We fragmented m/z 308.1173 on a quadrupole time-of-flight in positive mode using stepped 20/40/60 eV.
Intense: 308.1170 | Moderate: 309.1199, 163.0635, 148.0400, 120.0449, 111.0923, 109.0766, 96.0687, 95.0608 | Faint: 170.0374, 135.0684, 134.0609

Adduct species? [M+H]+
Give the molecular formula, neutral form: C15H18ClN3O2
Compound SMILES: O=C(Cn1ccnc1C(C)C)Nc1ccc(OC)c(Cl)c1
